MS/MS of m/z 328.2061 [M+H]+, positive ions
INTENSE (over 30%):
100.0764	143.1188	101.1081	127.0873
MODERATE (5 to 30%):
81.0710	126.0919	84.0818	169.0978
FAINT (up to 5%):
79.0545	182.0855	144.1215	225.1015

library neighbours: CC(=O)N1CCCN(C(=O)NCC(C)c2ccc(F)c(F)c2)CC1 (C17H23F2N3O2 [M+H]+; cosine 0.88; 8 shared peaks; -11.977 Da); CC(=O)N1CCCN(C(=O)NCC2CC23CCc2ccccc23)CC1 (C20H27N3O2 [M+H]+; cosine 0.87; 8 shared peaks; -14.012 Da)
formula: C16H29N3O2S
fragments: 169.0978 C8H13N2O2+, 143.1188 C7H15N2O+, 127.0873 C6H11N2O+, 126.0919 C7H12NO+, 101.1081 C5H13N2+, 100.0764 C5H10NO+, 84.0818 C5H10N+, 81.0710 C6H9+
name: 4-acetyl-N-[3-(ethylsulfanyl)cyclohexyl]-1,4-diazepane-1-carboxamide
smiles: CCSC1CCCC(NC(=O)N2CCCN(C(C)=O)CC2)C1
instrument: Bruker timsTOF Pro 2
collision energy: 40 eV
ccs: 174.1
